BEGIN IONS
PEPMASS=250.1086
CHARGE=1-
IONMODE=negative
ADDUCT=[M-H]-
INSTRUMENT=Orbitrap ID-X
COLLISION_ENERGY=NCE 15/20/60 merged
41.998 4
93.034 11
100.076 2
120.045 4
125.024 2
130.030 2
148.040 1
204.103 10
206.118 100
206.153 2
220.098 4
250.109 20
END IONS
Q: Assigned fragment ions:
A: 220.098 C12H14NO3-; 206.118 C12H16NO2-; 204.103 C12H14NO2-; 120.045 C7H6NO-; 93.034 C6H5O-
Q: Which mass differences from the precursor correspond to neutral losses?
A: CH2O (formaldehyde) to 220.098, CO2 (carbon dioxide) to 206.118, CH2O2 (formic acid (or H2O + CO)) to 204.103
Q: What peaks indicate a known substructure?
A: 41.998 = cyanate
Q: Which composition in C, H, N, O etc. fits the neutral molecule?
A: C13H17NO4
Q: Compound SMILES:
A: CC(C)(C)C(=O)NC(C(=O)O)c1ccc(O)cc1
